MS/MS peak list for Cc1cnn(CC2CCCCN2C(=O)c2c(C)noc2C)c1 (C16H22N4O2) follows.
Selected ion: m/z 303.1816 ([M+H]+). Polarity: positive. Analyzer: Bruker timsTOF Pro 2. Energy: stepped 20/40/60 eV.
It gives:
80.050:45 82.029:194 96.081:22 98.097:55 124.040:122 179.119:146 221.129:999 303.183:24
Collision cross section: 171.4
